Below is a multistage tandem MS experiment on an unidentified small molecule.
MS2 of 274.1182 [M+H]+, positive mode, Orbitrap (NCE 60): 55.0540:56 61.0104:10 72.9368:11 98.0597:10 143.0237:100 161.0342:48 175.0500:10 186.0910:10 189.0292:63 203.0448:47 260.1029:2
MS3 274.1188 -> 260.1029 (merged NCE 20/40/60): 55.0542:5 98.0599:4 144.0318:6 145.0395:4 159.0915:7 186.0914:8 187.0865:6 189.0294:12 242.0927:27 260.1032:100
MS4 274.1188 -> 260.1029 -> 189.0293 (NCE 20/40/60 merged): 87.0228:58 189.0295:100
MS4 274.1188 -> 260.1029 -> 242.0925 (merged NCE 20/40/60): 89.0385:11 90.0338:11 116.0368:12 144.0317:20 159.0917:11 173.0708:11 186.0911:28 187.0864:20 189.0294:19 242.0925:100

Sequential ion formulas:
C14H16N3O3+ -(CH2)-> C13H14N3O3+ -(C4H9N)-> C9H5N2O3+
C14H16N3O3+ -(CH2)-> C13H14N3O3+ -(H2O)-> C13H12N3O2+
Question: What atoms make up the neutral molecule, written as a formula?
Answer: C14H15N3O3
Question: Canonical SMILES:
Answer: COC(=O)c1n[nH]c2ccc(C(=O)N3CCCC3)cc12
